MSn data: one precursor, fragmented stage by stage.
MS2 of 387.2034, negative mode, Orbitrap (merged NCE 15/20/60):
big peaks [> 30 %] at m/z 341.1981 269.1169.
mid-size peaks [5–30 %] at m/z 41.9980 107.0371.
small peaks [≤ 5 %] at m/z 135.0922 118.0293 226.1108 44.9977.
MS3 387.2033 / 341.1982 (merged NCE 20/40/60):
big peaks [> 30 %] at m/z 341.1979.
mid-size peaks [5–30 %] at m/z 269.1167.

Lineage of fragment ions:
C20H27N4O4-, minus CH2O2 gives C19H25N4O2-
{"adduct": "[M+HCOO]-", "formula": "C19H26N4O2", "smiles": "CN(C)CCOc1ccc(NC(=O)c2n[nH]c3c2CCCCC3)cc1"}
